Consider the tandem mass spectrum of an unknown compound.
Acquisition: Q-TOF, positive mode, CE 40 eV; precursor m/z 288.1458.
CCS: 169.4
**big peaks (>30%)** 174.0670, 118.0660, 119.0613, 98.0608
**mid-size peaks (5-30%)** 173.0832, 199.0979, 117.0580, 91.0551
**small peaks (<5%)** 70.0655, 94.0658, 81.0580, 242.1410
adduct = [M+H]+
neutral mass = 287.1382
precursor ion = C14H18N5O2+
fragments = 199.0979 C11H11N4+; 174.0670 C9H8N3O+; 173.0832 C9H9N4+; 98.0608 C5H8NO+; 70.0655 C4H8N+
diagnostic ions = 70.0655 = pyrrolinium (proline/pyrrolidine immonium)
formula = C14H17N5O2
rdbe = 9
groups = amide; lactam; pyrazole
smiles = CN1CCC(NC(=O)c2cc(-c3ccn(C)c3)[nH]n2)C1=O
name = 5-(1-methyl-1H-pyrrol-3-yl)-N-(1-methyl-2-oxopyrrolidin-3-yl)-1H-pyrazole-3-carboxamide
